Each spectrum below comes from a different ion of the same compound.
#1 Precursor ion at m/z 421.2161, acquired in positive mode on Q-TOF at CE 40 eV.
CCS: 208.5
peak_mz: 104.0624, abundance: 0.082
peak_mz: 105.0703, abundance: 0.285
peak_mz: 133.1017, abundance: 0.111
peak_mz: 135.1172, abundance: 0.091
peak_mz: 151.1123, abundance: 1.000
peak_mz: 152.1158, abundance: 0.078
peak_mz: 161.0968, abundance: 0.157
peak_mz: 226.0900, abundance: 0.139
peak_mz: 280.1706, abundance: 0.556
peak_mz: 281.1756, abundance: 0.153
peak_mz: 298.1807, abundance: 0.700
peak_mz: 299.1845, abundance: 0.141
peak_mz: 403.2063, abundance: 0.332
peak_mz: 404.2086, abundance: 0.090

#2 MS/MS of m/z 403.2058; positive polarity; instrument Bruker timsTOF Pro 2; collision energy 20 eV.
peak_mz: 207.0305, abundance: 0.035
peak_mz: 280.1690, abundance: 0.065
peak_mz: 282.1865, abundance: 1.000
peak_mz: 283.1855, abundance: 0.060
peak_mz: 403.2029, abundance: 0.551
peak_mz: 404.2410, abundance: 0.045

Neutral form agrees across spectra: 420.2088 from 421.2161 as [M+H]+, 420.2091 from 403.2058 as [M+H-H2O]+.
FORMULA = C22H32N2O4S
FRAGMENTS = from the [M+H]+ precursor, 403.2063 C22H31N2O3S+, 298.1807 C19H24NO2+, 280.1706 C19H22NO+, 151.1123 C10H15O+, 105.0703 C8H9+
SMILES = CC(C)NS(=O)(=O)Cc1ccc(CNC(=O)C23CC4CC(CC(O)(C4)C2)C3)cc1
